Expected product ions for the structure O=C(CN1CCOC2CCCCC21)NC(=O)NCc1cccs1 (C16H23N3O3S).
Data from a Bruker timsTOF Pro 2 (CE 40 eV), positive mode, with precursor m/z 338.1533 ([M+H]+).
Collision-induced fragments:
{"mz_array": [154.1232, 225.1239, 127.0508, 97.0111, 199.1447, 81.0700, 101.0712, 74.0603, 72.0443, 182.1178, 110.0970, 86.0604], "intensity_array": [1.00, 0.30, 0.20, 0.11, 0.07, 0.06, 0.05, 0.05, 0.04, 0.03, 0.02, 0.02], "label": ["C9H16NO+", "C11H17N2O3+", "C5H7N2O2+", "C5H5S+", "C10H19N2O2+", "C6H9+", "C4H9N2O+", "C3H8NO+", "C3H6NO+", "C10H16NO2+", "C7H12N+", "C4H8NO+"]}
CCS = 182.8
